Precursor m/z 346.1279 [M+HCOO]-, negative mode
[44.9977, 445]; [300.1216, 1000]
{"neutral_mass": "301.1290", "formula": "C15H18F3NO2", "precursor_ion": "C16H19F3NO4-", "fragments": "300.1216 C15H17F3NO2-", "groups": "amide, benzene ring, trifluoromethyl", "smiles": "CC1(CNC(=O)c2cccc(C(F)(F)F)c2)CCOCC1", "instrument": "Orbitrap ID-X", "collision_energy": "15% (normalized)"}
